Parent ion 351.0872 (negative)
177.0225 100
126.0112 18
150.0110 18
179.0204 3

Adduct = [M+HCOO]-
Candidate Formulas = C14H15ClN4O2 (+2.1 ppm), C14H17F3O2S (-3.7 ppm), C10H13F3N6S (+5.1 ppm), C10H21F2O4PS (+7.8 ppm), C7H20ClFN6S2 (+8.7 ppm); 65 CHNOPSFCl formulas within 10 ppm
Formula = C14H15ClN4O2
Fragments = 177.0225 C9H6ClN2-
Smiles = CC(=O)NCCNC(=O)c1cnn(-c2ccc(Cl)cc2)c1
Instrument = Bruker timsTOF Pro 2
Collision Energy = 40 eV
Ccs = 181.8
